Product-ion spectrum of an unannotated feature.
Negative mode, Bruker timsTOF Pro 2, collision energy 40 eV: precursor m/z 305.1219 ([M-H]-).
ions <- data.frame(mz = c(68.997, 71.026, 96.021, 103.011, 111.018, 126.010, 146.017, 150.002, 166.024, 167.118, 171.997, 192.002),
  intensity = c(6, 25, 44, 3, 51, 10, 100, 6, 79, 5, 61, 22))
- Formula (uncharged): C12H17F3N4O2
- What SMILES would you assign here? CCCC1(CNC(=O)NCc2nc(C(F)(F)F)no2)CC1
